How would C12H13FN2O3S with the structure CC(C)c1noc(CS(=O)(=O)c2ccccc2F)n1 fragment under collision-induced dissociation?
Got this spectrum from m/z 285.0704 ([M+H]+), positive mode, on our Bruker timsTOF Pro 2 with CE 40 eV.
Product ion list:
BIG PEAKS (30-100%): [95.029 158.992]
MID-SIZE PEAKS (5-30%): [75.023 111.024 123.024 123.036 126.079]
SMALL PEAKS (0-5%): [69.045 74.015 115.001 142.997 160.987 201.003]
Collision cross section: 157.2
